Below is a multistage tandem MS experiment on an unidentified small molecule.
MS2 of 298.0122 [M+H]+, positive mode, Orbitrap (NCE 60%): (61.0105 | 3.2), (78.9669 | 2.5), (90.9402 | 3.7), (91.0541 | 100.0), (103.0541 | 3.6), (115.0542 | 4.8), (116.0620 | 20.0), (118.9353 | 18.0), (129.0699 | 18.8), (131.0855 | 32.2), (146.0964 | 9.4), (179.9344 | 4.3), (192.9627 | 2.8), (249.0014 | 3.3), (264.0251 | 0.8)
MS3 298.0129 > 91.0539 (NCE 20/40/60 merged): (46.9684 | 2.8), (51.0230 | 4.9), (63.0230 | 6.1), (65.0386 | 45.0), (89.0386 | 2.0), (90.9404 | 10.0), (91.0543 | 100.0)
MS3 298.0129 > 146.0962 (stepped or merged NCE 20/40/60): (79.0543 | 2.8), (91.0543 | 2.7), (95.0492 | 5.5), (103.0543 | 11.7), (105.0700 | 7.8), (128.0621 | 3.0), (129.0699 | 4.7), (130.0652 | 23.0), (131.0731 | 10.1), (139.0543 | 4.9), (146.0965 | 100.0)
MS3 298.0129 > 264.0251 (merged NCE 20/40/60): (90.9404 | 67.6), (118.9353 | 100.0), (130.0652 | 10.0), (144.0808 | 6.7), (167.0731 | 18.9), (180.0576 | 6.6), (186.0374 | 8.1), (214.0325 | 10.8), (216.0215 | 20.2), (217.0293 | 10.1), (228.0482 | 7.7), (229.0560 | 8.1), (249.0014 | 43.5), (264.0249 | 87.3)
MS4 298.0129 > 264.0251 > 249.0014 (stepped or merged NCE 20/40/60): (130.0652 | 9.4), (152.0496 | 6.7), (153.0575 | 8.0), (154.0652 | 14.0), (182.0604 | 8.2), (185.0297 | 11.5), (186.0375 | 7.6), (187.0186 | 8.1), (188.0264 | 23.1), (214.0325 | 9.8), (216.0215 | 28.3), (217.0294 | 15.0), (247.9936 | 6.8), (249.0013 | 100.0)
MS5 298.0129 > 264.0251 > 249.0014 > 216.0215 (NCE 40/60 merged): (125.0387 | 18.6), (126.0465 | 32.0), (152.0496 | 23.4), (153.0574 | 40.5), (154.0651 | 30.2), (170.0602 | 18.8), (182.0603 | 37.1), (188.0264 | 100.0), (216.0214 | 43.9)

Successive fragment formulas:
C13H13ClNOS2+ -(C6H6ClNOS2)-> C7H7+
C13H13ClNOS2+ -(C3HClOS2)-> C10H12N+
C13H13ClNOS2+ -(H2S)-> C13H11ClNOS+ -(CH3)-> C12H8ClNOS+ -(HS)-> C12H7ClNO+
{"formula": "C13H12ClNOS2", "smiles": "CC1c2ccccc2CCN1c1ssc(=O)c1Cl"}
